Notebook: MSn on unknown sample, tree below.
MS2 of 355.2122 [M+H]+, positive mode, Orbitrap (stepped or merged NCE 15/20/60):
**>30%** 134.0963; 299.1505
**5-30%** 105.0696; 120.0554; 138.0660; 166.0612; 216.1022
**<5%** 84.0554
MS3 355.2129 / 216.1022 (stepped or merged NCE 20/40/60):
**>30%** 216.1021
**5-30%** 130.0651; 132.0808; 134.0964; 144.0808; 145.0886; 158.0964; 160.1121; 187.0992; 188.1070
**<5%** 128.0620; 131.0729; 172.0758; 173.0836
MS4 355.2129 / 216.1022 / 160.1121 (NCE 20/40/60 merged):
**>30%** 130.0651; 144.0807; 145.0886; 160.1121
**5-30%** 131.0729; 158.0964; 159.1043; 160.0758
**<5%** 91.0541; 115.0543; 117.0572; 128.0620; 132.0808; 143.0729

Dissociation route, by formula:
C20H27N4O2+, minus C7H13N3 gives C13H14NO2+, minus C2O2 gives C11H14N+
1. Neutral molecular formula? C20H26N4O2
2. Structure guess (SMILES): O=C1CC(C(=O)Nc2ccnn2C(C)(C)C)CN1c1cccc(C)c1C
